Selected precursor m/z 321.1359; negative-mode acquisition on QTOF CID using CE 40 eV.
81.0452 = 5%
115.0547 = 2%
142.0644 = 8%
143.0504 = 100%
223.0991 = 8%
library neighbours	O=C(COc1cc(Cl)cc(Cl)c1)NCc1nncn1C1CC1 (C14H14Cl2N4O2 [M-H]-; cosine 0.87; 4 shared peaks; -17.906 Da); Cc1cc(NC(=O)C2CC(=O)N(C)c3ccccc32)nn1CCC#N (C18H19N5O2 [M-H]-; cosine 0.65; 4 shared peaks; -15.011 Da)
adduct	[M-H]-
formula	C18H18N4O2
smiles	O=C(COc1ccc2ccccc2c1)NCc1nncn1C1CC1
